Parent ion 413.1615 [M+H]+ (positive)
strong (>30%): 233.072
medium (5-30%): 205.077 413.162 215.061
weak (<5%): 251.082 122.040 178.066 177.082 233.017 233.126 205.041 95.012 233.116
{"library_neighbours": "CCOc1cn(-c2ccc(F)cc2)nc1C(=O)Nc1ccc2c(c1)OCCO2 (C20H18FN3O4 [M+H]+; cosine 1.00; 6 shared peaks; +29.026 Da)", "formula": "C21H21FN4O4", "fragments": "233.072 C12H10FN2O2+, 215.061 C12H8FN2O+, 205.077 C11H10FN2O+", "smiles": "CCOc1cn(-c2ccc(F)cc2)nc1C(=O)N1CCN(C(=O)c2ccco2)CC1", "instrument": "Orbitrap ID-X", "collision_energy": "NCE 30%"}
